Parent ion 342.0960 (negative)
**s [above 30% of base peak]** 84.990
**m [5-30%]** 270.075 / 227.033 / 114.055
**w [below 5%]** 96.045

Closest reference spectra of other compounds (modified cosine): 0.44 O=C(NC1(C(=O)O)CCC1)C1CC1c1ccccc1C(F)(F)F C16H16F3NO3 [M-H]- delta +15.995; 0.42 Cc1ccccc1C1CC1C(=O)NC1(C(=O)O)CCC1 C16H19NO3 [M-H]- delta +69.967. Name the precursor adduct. [M-H]-. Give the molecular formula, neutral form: C16H16F3NO4. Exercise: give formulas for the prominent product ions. 270.075 C13H11F3NO2-; 227.033 C11H6F3O2-; 114.055 C5H8NO2-; 84.990 CF3O-. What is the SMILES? O=C(NC1(C(=O)O)CCC1)C1CC1c1ccccc1OC(F)(F)F. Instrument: Bruker timsTOF Pro 2. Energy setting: 40 eV. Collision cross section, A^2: 184.7.
